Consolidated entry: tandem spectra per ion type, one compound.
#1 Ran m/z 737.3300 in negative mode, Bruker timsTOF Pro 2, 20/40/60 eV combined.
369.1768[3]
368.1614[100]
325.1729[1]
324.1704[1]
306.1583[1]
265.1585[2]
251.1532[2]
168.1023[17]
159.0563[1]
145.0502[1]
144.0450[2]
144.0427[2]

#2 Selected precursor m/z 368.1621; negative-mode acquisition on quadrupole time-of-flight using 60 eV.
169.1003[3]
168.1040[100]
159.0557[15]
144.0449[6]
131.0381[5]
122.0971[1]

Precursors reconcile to 369.1686 from 737.3300 as [2M-H]-; 369.1694 from 368.1621 as [M-H]-.
{"formula": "C20H23N3O4", "fragments": "from the [2M-H]- precursor, 368.1614 C20H22N3O4-, 168.1023 C9H14NO2-", "smiles": "Cc1nn(CC(=O)N2C(C(=O)O)CC3CCCCC32)c(=O)c2ccccc12", "name": "1-[2-(4-methyl-1-oxo-1,2-dihydrophthalazin-2-yl)acetyl]-octahydro-1H-indole-2-carboxylic acid"}
